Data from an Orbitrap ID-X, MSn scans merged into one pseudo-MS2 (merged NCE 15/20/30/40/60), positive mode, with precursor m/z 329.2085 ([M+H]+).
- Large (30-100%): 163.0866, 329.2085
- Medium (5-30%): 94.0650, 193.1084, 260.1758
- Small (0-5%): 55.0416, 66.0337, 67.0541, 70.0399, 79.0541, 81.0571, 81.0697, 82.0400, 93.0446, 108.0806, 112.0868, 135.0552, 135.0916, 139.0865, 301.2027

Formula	C17H24N6O
Smiles	Cn1nc2c(c1C(=O)N1CCCC(Cn3ccnn3)C1)CCCC2
Name	2-methyl-3-{3-[(1H-1,2,3-triazol-1-yl)methyl]piperidine-1-carbonyl}-4,5,6,7-tetrahydro-2H-indazole
